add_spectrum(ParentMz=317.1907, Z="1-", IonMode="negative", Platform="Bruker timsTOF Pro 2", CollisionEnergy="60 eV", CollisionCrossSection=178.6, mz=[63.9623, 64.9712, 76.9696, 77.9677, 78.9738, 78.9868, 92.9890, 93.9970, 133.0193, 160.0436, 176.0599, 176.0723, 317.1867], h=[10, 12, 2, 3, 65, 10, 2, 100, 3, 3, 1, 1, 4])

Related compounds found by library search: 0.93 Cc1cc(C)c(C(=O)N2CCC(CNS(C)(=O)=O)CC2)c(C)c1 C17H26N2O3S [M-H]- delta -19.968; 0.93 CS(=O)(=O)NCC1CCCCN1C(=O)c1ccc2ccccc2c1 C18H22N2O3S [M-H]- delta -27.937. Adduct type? [M-H]-. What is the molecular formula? C15H30N2O3S. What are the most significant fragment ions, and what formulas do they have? 133.0193 C4H7NO2S-, 93.9970 CH4NO2S-, 78.9868 CH3O2S-, 78.9738 HNO2S-, 64.9712 HO2S-, 63.9623 O2S-. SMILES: CS(=O)(=O)NC1CCCC1CNC1CC(C)(C)OC1(C)C.
